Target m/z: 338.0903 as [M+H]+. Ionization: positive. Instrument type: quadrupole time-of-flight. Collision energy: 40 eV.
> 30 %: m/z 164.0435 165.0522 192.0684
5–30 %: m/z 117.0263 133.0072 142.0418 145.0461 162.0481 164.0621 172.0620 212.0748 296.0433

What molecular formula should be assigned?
C11H14F3N5O2S
Major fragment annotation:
296.0433 C8H9F3N5O2S+; 164.0435 C5H5F3N3+; 117.0263 C4H3F2N2+
Degree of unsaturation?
6
Identify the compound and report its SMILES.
CC(C)n1cc(S(=O)(=O)Nc2cn(C)nc2C(F)(F)F)cn1
